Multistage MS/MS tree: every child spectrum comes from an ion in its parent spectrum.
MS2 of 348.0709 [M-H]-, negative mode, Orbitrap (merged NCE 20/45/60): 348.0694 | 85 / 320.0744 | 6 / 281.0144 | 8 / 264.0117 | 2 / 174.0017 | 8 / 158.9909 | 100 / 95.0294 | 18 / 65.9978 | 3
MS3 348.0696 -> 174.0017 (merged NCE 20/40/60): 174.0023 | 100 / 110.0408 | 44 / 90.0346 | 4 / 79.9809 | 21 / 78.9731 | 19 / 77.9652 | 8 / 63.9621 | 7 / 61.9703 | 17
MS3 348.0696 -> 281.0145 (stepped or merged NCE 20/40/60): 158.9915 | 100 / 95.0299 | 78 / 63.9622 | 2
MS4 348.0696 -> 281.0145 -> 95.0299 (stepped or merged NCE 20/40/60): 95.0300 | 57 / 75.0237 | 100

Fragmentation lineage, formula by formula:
C17H15FNO4S- -(C2H8FO)-> C15H7NO3S-
FORMULA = C17H16FNO4S
SMILES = O=S(=O)(Nc1ccc2c(c1)OC1(CCCC1)O2)c1ccc(F)cc1
